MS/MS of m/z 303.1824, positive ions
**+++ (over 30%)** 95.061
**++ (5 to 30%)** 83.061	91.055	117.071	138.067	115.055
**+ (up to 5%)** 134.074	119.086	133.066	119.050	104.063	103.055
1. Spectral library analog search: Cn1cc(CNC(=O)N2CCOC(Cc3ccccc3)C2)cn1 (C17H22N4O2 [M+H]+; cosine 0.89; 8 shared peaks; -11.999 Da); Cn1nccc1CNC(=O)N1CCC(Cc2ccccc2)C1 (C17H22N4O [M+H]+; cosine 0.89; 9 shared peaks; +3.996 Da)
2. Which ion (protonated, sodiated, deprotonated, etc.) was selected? [M+H]+
3. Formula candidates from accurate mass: C9H22N10S (+0.5 ppm), C16H22N4O2 (+2.8 ppm), C13H26ClF3N2 (+4.8 ppm); 17 CHNOPSFCl formulas within 10 ppm
4. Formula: C16H22N4O2
5. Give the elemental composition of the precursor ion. C16H23N4O2+
6. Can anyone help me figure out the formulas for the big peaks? 138.067 C6H8N3O+; 117.071 C9H9+; 95.061 C5H7N2+; 91.055 C7H7+; 83.061 C4H7N2+
7. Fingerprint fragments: 91.055 = benzyl/tropylium
8. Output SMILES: COc1cc(CCNC(=O)NCc2cnn(C)c2)ccc1C
9. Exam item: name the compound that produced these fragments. 1-[2-(3-methoxy-4-methylphenyl)ethyl]-3-[(1-methyl-1H-pyrazol-4-yl)methyl]urea
10. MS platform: Bruker timsTOF Pro 2
11. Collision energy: 60 eV
12. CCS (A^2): 166.1
